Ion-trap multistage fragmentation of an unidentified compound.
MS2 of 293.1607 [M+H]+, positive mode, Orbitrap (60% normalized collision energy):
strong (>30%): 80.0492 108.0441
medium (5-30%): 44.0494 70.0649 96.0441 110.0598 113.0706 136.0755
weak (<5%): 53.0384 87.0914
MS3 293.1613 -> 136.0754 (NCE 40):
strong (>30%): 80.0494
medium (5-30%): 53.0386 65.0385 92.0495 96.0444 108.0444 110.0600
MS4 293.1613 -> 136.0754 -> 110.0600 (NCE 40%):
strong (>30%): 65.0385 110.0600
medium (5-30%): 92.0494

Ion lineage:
C14H21N4O3+ -(C6H11N3O2)-> C8H10NO+ -(C2H2)-> C6H8NO+
Formula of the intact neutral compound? C14H20N4O3
Best-matching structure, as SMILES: CCOc1ncccc1CNC(=O)N1CCNC(=O)C1C
